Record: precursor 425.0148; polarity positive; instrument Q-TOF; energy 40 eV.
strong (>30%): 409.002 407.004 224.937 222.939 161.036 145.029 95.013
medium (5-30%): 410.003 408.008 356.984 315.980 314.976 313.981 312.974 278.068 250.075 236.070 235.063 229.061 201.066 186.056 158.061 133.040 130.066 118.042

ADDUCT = [M+H]+
FORMULA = C20H13BrN2O4
SMILES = c12cccc(Br)c1oc(C(=O)Nc1cccc(NC(=O)c3ccco3)c1)c2
